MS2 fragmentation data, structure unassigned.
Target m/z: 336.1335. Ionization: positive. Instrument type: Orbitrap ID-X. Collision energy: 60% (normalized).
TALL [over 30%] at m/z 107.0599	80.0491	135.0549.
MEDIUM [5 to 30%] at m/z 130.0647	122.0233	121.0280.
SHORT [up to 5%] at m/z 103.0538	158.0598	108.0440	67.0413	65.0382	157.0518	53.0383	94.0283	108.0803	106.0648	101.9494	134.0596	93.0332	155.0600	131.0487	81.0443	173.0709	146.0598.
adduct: [M+H]+
formula: C19H17N3O3
smiles: Cc1ccc(NC(=O)N2N=C(c3ccco3)CC2c2ccco2)cc1
